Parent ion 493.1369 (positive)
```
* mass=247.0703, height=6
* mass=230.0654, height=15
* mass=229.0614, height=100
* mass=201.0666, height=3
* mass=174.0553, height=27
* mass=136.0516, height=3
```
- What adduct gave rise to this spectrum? [2M+H]+
- What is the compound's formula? C12H10N2O4
- Annotated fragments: 247.0703 C12H11N2O4+, 229.0614 C12H9N2O3+
- Total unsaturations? 9
- Output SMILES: O=C(O)c1cc(-c2ccc3c(c2)OCCO3)[nH]n1
- Which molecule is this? 5-(2,3-dihydro-1,4-benzodioxin-6-yl)-1H-pyrazole-3-carboxylic acid
- Instrument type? Bruker timsTOF Pro 2
- Energy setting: 60 eV
- Collision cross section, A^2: 222.9
